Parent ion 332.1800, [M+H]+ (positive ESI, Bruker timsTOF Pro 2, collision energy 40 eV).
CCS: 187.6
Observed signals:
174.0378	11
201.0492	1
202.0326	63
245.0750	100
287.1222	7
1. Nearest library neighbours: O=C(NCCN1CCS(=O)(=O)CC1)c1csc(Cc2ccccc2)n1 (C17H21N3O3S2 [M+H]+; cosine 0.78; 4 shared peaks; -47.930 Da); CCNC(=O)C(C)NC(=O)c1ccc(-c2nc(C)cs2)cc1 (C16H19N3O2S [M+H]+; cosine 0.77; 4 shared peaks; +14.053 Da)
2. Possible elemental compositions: C18H25N3OS (+2.7 ppm), C17H30ClNOS (-2.8 ppm), C13H25F4N3S (+6.6 ppm), C20H26ClNO (+7.3 ppm); 35 CHNOPSFCl formulas within 10 ppm
3. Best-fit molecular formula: C18H25N3OS
4. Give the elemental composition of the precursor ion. C18H26N3OS+
5. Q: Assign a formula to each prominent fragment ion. 287.1222 C16H19N2OS+; 245.0750 C13H13N2OS+; 202.0326 C11H8NOS+; 174.0378 C10H8NS+
6. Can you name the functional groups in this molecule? amide, tertiary amine, benzene ring, thiazole
7. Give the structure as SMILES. Cc1csc(-c2ccc(C(=O)N(CCN(C)C)C(C)C)cc2)n1
